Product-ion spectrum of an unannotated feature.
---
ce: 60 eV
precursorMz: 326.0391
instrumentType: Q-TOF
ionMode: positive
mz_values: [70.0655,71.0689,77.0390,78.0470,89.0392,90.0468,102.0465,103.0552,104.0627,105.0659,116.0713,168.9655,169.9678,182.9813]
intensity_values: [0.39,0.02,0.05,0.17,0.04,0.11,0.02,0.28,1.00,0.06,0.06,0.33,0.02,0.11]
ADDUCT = [M+H]+
PRECURSOR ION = C14H17BrNO3+
FRAGMENTS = 168.9655 C7H6Br+, 104.0627 C8H8+, 70.0655 C4H8N+
DIAGNOSTIC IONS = 77.0390 = phenyl; 70.0655 = pyrrolinium (proline/pyrrolidine immonium)
FORMULA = C14H16BrNO3
SMILES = O=C(O)C1CCCN1C(=O)CCc1cccc(Br)c1
